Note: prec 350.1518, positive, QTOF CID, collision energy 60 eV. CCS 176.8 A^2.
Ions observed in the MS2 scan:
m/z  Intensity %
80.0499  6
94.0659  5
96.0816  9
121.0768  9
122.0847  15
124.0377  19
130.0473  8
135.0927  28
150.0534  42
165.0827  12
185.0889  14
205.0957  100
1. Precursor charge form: [M+H]+
2. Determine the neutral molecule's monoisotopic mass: 349.1436
3. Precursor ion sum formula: C15H23F3N3OS+
4. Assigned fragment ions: 205.0957 C9H12F3N2+, 185.0889 C9H11F2N2+, 165.0827 C9H10FN2+, 96.0816 C6H10N+, 80.0499 C5H6N+
5. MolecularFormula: C15H22F3N3OS
6. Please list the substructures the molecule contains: amide, thioether, pyrazole, trifluoromethyl
7. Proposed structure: Cc1nn(CC(F)(F)F)c(C)c1C(C)C(=O)N1CCCSCC1
